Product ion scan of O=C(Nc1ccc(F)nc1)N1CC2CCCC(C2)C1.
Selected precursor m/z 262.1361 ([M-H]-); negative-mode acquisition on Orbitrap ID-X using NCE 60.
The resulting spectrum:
41.9981 [24] CNO- / 65.9980 [16] C3NO- / 89.0140 [7] C5HN2- / 109.0202 [6] C5H2FN2- / 111.0359 [47] C5H4FN2- / 117.0089 [5] C6HN2O- / 137.0150 [100] / 262.1354 [5] C14H17FN3O-
